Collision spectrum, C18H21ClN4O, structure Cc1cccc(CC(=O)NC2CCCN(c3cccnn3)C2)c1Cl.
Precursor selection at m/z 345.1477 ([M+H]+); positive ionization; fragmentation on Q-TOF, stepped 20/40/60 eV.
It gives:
[345.1483,100] = C18H22ClN4O+
[179.1296,47] = C9H15N4+
[162.1032,90] = C9H12N3+
[139.0313,29] = C8H8Cl+
[134.0718,24] = C7H8N3+
[120.0559,10] = C6H6N3+
[108.0559,29] = C5H6N3+
[107.0607,3] = C6H7N2+
[103.0544,5] = C8H7+
[96.0556,4] = C4H6N3+
[81.0447,4] = C4H5N2+
